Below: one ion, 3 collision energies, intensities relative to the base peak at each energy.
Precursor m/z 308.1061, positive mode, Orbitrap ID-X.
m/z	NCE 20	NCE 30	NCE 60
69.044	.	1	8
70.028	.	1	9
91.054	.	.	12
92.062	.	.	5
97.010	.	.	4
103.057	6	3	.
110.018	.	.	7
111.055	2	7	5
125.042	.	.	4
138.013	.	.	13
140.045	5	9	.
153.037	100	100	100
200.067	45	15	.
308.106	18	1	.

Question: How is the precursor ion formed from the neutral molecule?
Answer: [M+H]+
Question: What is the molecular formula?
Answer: C14H17N3O3S
Question: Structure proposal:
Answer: O=C(c1cc(C)c(CC)s1)N1CCN2C(=O)NC(=O)C2C1
